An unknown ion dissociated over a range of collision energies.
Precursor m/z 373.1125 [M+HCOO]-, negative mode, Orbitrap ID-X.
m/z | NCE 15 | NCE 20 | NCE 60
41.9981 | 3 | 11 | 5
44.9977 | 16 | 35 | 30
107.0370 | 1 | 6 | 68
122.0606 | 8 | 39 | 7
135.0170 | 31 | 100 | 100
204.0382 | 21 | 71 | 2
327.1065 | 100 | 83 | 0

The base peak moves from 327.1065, C14H14F3N4O2-, at the lowest energy to 135.0170, C4H2F3N2-, at the highest.
{"fragments": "327.1065 C14H14F3N4O2-, 135.0170 C4H2F3N2-, 122.0606 C7H8NO-, 41.9981 CNO-", "formula": "C14H15F3N4O2", "smiles": "COc1cccc(NC(=O)NCCn2ccc(C(F)(F)F)n2)c1"}
